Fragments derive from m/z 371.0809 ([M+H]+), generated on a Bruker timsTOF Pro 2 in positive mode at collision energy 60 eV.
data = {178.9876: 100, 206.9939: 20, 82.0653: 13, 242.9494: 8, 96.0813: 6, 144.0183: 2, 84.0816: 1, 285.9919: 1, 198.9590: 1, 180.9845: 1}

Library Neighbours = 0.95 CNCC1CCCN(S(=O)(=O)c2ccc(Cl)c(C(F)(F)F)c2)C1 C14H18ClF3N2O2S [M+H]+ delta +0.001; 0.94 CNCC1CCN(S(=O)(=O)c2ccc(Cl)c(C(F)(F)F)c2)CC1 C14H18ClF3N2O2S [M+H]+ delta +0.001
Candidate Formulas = C14H18ClF3N2O2S (+1.8 ppm), C14H20F2O5S2 (+4.3 ppm), C11H19ClN4O6S (+6.1 ppm), C12H17ClF6N2S (+8.4 ppm), C10H15FN4O10 (-9.7 ppm); 162 CHNOPSFCl formulas within 10 ppm
Formula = C14H18ClF3N2O2S
Groups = secondary amine; sulfonamide; benzene ring; piperidine; trifluoromethyl; aryl chloride
Smiles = c1(C(F)(F)F)ccc(S(=O)(=O)N2CCCC(CNC)C2)c(Cl)c1
